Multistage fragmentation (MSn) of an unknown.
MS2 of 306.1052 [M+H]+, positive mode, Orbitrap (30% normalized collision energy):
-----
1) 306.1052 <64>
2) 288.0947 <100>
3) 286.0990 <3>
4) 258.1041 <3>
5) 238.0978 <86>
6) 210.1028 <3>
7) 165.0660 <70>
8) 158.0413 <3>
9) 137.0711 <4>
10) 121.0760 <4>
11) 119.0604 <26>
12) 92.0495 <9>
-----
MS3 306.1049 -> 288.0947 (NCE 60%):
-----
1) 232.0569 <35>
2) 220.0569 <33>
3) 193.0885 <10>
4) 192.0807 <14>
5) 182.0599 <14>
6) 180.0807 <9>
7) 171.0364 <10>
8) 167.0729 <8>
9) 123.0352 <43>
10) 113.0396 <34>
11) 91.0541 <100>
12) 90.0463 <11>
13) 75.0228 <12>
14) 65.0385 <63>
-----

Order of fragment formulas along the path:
C15H14F2N3O2+ -(H2O)-> C15H12F2N3O+
{"formula": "C15H13F2N3O2", "smiles": "O=C(Nc1ccc(OC(F)F)cc1)c1cc2c(nn1)CCC2"}
